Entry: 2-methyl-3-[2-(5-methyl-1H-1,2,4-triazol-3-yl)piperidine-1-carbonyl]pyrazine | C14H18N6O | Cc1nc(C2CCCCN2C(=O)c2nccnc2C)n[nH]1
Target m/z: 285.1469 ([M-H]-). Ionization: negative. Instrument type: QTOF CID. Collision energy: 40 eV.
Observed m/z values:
93.045;10
95.048;3
121.065;15
132.056;46
136.051;20
146.073;2
148.088;100
163.097;3
191.093;26
